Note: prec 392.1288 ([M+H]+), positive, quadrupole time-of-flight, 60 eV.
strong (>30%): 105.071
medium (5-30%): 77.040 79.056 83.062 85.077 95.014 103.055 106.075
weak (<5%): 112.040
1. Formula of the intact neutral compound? C18H21N3O5S
2. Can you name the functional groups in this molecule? amide, sulfonamide, benzene ring, piperazine, furan
3. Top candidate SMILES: Cc1ccc(CC(=O)N2CCN(S(=O)(=O)c3ccc(C(N)=O)o3)CC2)cc1
